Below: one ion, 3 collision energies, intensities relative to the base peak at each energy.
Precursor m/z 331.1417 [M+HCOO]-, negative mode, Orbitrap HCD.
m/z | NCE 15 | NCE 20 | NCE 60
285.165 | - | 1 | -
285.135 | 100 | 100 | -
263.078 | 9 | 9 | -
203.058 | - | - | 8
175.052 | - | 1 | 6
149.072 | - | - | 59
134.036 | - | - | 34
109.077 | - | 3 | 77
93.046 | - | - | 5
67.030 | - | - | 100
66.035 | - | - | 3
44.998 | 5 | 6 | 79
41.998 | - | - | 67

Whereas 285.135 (C15H17N4O2-) is the most intense fragment under gentle conditions, 67.030 (C3H3N2-) prevails under harsh ones.
fragments	285.135 C15H17N4O2-; 149.072 C8H9N2O-; 134.036 C6H4N3O-; 109.077 C6H9N2-; 67.030 C3H3N2-; 41.998 CNO-
formula	C15H18N4O2
smiles	Cc1ccc(C(N)=O)cc1NC(=O)c1cnn(C(C)C)c1
